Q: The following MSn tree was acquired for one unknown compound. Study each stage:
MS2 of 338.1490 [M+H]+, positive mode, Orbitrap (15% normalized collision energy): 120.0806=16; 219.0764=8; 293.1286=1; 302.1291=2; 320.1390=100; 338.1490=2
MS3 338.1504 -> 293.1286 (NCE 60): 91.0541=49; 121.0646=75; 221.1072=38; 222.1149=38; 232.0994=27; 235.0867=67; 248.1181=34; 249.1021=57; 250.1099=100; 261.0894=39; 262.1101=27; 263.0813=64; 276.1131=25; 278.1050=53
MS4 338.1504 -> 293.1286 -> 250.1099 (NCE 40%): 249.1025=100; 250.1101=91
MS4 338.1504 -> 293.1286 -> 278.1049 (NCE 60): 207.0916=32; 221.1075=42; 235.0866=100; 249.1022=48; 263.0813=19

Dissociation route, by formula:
C19H20N3O3+ -(CH3NO)-> C18H17N2O2+ -(C2H3O)-> C16H14N2O+
C19H20N3O3+ -(CH3NO)-> C18H17N2O2+ -(CH3)-> C17H14N2O2+
1. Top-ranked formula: C19H19N3O3
2. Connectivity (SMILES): COc1cccc(-c2cc(C(=O)Nc3cc(CO)ccc3C)[nH]n2)c1
